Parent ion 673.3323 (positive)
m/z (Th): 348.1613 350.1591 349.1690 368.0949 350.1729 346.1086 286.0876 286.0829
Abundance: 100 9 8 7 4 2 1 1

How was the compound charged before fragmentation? [2M+Na]+. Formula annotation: C17H27NO3S. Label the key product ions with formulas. 348.1613 C17H27NNaO3S+. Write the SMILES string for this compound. c1cccc(C(NS(=O)(=O)CC2CCOCC2)C(C)(C)C)c1. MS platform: Bruker timsTOF Pro 2. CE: 40 eV. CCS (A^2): 258.3.
